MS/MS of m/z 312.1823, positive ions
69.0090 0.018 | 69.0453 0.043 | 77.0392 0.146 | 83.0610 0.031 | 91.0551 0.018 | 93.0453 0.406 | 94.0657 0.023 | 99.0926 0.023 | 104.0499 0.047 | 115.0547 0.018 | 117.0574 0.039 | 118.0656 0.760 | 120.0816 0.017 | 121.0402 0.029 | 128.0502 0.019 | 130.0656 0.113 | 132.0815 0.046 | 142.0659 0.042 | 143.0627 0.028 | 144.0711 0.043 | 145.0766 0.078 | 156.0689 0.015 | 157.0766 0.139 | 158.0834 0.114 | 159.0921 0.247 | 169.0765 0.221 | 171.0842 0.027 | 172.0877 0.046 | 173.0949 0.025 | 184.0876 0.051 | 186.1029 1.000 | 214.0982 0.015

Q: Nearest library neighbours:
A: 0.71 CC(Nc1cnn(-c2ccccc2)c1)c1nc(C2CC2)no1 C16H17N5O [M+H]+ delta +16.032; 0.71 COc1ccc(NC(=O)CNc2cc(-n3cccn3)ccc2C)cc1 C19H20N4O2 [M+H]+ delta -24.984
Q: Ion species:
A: [M+H]+
Q: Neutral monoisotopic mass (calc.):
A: 311.1746
Q: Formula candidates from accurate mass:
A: C17H21N5O (+1.3 ppm), C13H26FNO6 (+2.0 ppm), C16H26ClN3O (-4.6 ppm), C12H21F4N5 (+5.5 ppm), C11H23F2N5O3 (-6.0 ppm); 21 CHNOPSFCl formulas within 10 ppm
Q: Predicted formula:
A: C17H21N5O
Q: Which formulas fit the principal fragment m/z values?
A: 186.1029 C11H12N3+, 169.0765 C11H9N2+, 159.0921 C10H11N2+, 158.0834 C10H10N2+, 157.0766 C10H9N2+, 145.0766 C9H9N2+, 93.0453 C5H5N2+, 77.0392 C6H5+
Q: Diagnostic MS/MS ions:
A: 77.0392 = phenyl
Q: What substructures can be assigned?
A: benzene ring, pyrazole
Q: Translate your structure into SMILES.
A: c1(NCc2nc(CCCC)no2)cnn(-c2ccccc2)c1C
Q: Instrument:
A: Bruker timsTOF Pro 2
Q: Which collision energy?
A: 40 eV
Q: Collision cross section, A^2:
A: 181.7
